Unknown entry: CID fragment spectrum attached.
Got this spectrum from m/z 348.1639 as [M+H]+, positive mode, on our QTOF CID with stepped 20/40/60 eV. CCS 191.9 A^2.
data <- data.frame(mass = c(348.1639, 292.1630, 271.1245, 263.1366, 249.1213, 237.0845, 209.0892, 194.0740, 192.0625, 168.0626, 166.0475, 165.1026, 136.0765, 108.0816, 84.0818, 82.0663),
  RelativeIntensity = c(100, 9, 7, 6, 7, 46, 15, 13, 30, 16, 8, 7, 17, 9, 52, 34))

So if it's [M+H]+, the molecule itself is 348.1639 - 1.0073 = 347.1566 Da.
47 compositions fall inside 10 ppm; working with C17H19F2N5O (+2.5 ppm; RDBE 10).
Fragment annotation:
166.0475 C9H6F2N+, loss of C8H14N4O
84.0818 C5H10N+, loss of C12H10F2N4O; tetrahydropyridinium (piperidine type)
82.0663 C5H8N+, loss of C12H12F2N4O
Portions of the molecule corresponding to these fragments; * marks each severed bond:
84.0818 *C1CCNCC1
82.0663 *C1CCNCC1
The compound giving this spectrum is 4,6-difluoro-1-[5-methyl-1-(piperidin-4-yl)-1H-1,2,3-triazole-4-carbonyl]-2,3-dihydro-1H-indole, C17H19F2N5O, SMILES Cc1c(C(=O)N2CCc3c(F)cc(F)cc32)nnn1C1CCNCC1.
